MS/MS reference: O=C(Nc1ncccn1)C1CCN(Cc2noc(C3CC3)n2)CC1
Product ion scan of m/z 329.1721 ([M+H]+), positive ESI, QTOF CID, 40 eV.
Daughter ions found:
84.081=6 (C5H10N+),94.066=5 (C6H8N+),95.074=3 (C6H9N+),96.081=71 (C6H10N+),108.056=15 (C5H6N3+),112.076=23 (C6H10NO+),124.076=100 (C7H10NO+),160.088=4 (C9H10N3+),176.083=10 (C9H10N3O+),188.082=6 (C10H10N3O+),219.125=33 (C11H15N4O+),234.124=4 (C12H16N3O2+)
Ion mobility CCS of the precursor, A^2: 182.0
